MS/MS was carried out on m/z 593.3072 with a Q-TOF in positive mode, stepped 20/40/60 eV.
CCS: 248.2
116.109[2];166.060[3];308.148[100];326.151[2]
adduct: [2M+Na]+
formula: C14H23NO5
fragments: 308.148 C14H23NNaO5+
smiles: CC1OC(C)C(C(=O)N2CCOC(CC(=O)O)C2)C1C
